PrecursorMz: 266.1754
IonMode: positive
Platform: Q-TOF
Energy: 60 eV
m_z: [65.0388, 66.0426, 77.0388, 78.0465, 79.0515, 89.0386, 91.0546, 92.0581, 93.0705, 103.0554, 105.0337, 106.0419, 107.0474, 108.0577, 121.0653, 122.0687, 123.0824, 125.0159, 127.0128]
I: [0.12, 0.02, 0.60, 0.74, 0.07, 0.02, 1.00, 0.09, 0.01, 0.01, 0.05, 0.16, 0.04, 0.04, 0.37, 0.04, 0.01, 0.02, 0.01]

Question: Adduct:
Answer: [M+H]+
Question: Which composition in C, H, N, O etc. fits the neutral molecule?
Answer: C15H23NO3
Question: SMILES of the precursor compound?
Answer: COc1ccc(OC)c(CNC2CCC(O)CC2)c1
Question: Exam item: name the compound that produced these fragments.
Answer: 4-{[(2,5-dimethoxyphenyl)methyl]amino}cyclohexan-1-ol
